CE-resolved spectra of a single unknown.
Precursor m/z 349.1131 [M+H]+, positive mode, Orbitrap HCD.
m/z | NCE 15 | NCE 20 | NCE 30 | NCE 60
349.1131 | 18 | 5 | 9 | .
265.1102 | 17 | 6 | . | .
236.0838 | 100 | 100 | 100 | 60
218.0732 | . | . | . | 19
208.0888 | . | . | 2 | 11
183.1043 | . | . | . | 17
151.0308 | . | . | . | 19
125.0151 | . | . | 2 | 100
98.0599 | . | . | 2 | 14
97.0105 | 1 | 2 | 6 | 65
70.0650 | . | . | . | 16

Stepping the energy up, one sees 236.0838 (C13H15ClNO+) lose its lead to 125.0151 (C7H6Cl+).
FORMULA: C18H21ClN2OS
SMILES: N1(C(=O)NCc2cccs2)CCCCC(c2ccc(Cl)cc2)C1
